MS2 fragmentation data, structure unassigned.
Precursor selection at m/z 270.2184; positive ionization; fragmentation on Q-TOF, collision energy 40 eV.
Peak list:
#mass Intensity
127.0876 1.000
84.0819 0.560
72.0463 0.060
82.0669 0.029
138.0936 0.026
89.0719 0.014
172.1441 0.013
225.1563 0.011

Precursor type [M+H]+; M(neutral) = 270.2184 - 1.0073 = 269.2111 Da.
Got 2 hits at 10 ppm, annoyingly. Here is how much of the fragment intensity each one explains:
C14H27N3O2 +3.0 ppm, 98%
C7H24FN9O +8.7 ppm, 1%
Fragment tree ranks C14H27N3O2 first (+3.0 ppm, RDBE 3).
Identify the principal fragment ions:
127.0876 C6H11N2O+, loss of C8H17NO
84.0819 C5H10N+, loss of C9H18N2O2; tetrahydropyridinium (piperidine type)
72.0463 C3H6NO+, loss of C11H22N2O
Here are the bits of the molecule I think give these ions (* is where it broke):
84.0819 *C1CCN(*)CC1
72.0463 *C(=O)N(C)C
So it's CCC(CC)C(=O)N1CCC(NC(=O)N(C)C)CC1, which fits C14H27N3O2.
